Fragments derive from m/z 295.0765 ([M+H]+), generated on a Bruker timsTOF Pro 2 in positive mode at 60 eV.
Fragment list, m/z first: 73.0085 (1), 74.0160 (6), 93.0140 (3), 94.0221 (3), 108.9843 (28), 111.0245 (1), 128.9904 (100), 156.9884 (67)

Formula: C13H12ClFN4O
Groups: amide, benzene ring, aryl fluoride, aryl chloride
Smiles: Cc1nnc(NC(=O)c2ccc(F)cc2Cl)n1C1CC1
